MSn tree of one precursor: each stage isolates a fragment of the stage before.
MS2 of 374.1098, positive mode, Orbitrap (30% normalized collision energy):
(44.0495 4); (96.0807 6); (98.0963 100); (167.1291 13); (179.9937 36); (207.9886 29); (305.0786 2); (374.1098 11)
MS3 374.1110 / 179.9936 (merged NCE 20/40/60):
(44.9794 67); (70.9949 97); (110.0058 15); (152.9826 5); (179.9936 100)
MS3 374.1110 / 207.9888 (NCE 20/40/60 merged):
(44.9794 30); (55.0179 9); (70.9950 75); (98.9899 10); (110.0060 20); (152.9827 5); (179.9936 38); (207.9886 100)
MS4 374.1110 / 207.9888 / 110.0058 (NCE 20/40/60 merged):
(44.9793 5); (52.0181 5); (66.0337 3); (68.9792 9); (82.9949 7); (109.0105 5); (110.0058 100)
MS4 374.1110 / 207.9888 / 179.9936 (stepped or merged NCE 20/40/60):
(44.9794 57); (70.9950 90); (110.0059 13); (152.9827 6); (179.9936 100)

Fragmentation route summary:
C17H20N5OS2+, minus C9H14N4O gives C8H6NS2+
C17H20N5OS2+, minus C8H14N4 gives C9H6NOS2+, minus C4H2OS gives C5H4NS+
C17H20N5OS2+, minus C8H14N4 gives C9H6NOS2+, minus CO gives C8H6NS2+
Question: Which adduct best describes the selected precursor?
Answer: [M+H]+
Question: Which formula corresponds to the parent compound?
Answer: C17H19N5OS2
Question: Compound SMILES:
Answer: O=C(Cc1csc(-c2cccs2)n1)N1CCC(Cn2ccnn2)CC1
Question: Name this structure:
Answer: 2-[2-(thiophen-2-yl)-1,3-thiazol-4-yl]-1-{4-[(1H-1,2,3-triazol-1-yl)methyl]piperidin-1-yl}ethan-1-one
